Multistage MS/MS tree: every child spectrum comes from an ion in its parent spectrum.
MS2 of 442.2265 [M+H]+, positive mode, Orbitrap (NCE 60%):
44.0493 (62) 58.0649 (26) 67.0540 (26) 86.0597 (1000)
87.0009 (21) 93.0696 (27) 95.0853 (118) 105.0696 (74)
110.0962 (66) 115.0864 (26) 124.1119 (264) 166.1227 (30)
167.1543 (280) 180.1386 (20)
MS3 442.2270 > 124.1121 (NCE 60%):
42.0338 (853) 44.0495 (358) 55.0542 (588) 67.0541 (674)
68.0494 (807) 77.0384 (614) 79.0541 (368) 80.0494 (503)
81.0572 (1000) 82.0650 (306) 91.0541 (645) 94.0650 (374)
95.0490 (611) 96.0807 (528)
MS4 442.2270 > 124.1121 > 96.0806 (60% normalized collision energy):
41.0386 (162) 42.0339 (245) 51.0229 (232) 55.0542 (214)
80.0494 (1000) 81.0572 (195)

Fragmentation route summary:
C23H32N5O2S+ -(C15H18N4O2S)-> C8H14N+ -(C2H4)-> C6H10N+
Formula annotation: C23H31N5O2S. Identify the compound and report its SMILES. s1c(CN2CCN(C(C)=O)C3(CCCCC3)C2)nnc1C(=O)NCc1ccc(C)cc1.
